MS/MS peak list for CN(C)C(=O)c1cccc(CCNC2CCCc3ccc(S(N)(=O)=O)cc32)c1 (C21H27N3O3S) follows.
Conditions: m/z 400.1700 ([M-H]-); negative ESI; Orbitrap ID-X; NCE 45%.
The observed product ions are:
164.0822=1000 225.0695=599 162.0917=364
237.0695=238 209.0507=234 123.0558=231
161.1077=221 332.1721=174 208.0430=112
78.9728=86 41.9981=84 137.0712=79
288.1459=69 80.0500=61 79.9806=51
400.1700=46
